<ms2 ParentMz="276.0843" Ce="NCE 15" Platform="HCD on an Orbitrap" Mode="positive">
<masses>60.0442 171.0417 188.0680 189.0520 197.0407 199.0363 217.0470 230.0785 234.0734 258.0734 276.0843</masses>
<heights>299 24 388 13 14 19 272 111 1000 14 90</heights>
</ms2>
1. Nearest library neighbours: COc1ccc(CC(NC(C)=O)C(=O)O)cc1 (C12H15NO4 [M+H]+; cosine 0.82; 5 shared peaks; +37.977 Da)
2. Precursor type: [M+H]+
3. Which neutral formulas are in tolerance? C7H18NO8P (+0.1 ppm), C12H12F3NO3 (+0.3 ppm), C8H18ClNO7 (-0.6 ppm), C10H17N3O2S2 (+2.9 ppm), C8H14N5O4P (-4.8 ppm); 18 CHNOPSFCl formulas within 5 ppm
4. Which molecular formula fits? C12H12F3NO3
5. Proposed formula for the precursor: C12H13F3NO3+
6. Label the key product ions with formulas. 234.0734 C10H11F3NO2+, 230.0785 C11H11F3NO+, 217.0470 C10H8F3O2+, 188.0680 C9H9F3N+, 60.0442 C2H6NO+
7. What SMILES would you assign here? CC(=O)NC(C)(C(=O)O)c1cccc(C(F)(F)F)c1
8. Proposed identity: 2-acetamido-2-[3-(trifluoromethyl)phenyl]propanoic acid
